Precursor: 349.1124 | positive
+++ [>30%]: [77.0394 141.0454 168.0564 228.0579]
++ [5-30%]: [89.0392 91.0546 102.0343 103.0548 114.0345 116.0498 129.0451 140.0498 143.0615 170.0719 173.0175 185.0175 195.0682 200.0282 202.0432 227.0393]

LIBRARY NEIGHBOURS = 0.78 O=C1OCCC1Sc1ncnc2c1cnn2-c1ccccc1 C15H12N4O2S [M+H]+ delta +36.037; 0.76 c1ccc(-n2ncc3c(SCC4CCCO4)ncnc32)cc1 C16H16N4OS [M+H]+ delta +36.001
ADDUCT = [M+H]+
FORMULA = C19H16N4OS
PRECURSOR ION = C19H17N4OS+
FRAGMENTS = 227.0393 C11H7N4S+; 195.0682 C11H7N4+; 91.0546 C7H7+; 89.0392 C7H5+; 77.0394 C6H5+
DIAGNOSTIC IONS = 77.0394 = phenyl
SMILES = c1ccc(OCCSc2ncnc3c2cnn3-c2ccccc2)cc1
INSTRUMENT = Bruker timsTOF Pro 2
COLLISION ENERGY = 60 eV
CCS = 184.0
